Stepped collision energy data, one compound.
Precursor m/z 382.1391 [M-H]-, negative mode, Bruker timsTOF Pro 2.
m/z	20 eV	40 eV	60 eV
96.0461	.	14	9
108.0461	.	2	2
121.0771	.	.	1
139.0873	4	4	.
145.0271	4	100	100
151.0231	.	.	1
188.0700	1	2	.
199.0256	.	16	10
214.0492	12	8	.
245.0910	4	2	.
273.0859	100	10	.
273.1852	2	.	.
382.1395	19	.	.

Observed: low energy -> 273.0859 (C12H12F3N2O2-) base peak; high energy -> 145.0271 (C7H4F3-) base peak.
Key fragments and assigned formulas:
273.0859 C12H12F3N2O2-; 214.0492 C10H7F3NO-; 199.0256 C9H4F3NO-; 145.0271 C7H4F3-
What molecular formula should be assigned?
C18H20F3N3O3
Structure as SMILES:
O=C(NC(C)c1cccc(C(F)(F)F)c1)C(=O)N(C)Cc1c(C)noc1C
